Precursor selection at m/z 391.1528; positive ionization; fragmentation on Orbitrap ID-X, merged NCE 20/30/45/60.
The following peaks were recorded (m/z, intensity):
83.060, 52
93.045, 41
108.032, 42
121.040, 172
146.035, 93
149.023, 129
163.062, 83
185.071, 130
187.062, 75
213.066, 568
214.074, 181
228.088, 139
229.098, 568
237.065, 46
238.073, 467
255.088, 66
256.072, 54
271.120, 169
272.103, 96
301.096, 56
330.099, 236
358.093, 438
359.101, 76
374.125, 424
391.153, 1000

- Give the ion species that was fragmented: [M+H]+
- Which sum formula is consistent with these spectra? C20H18N6O3
- Best-matching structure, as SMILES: COc1ccc(-c2cc3nccn3c(Nc3ncccc3C(N)=O)n2)cc1OC
- Proper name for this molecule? BAY 61-3606
